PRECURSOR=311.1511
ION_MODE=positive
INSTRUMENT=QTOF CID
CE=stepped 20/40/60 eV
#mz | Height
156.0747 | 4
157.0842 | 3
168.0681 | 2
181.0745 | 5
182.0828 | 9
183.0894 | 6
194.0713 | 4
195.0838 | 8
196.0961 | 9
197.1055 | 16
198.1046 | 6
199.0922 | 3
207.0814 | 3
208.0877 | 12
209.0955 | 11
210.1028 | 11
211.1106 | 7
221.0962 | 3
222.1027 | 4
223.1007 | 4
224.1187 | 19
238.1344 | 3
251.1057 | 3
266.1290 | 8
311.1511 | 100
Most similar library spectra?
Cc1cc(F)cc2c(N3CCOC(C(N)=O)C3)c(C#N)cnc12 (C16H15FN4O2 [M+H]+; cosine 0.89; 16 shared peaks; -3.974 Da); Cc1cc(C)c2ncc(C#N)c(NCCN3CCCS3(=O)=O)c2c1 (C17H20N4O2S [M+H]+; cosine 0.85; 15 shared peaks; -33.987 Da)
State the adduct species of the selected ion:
[M+H]+
Mass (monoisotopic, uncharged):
310.1430
Formulas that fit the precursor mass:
C10H18N10S (+0.5 ppm), C17H18N4O2 (+2.7 ppm), C9H23ClN8S (-5.4 ppm); 32 CHNOPSFCl formulas within 10 ppm
What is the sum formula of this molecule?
C17H18N4O2
Functional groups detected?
amide, nitrile, benzene ring, pyridine, morpholine
Assigned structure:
Cc1cc(C)c2ncc(C#N)c(N3CCOC(C(N)=O)C3)c2c1
